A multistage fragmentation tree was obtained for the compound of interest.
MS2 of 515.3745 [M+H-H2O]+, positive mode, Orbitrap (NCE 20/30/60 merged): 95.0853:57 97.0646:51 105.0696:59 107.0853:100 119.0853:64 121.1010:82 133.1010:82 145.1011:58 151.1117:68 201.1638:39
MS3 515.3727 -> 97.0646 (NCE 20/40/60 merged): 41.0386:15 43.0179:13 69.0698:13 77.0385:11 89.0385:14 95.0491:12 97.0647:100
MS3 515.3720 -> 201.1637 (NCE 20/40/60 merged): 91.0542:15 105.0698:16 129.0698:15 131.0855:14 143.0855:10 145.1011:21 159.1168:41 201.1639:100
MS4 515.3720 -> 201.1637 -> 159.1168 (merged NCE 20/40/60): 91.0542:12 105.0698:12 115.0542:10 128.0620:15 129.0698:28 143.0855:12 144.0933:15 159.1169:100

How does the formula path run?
C32H51O5+ -(C26H42O4)-> C6H9O+
C32H51O5+ -(C17H30O5)-> C15H21+ -(C3H6)-> C12H15+
Give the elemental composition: C32H52O6. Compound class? Lipids and lipid-like molecules > Prenol lipids > Triterpenoids. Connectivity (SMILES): CC(=O)OC(C(O)CC(C)C1=C2CC(O)C3C4(C)CCC(=O)C(C)(C)C4CCC3(C)C2(C)CC1)C(C)(C)O. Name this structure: alisol A 24-acetate. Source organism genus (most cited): Alisma.
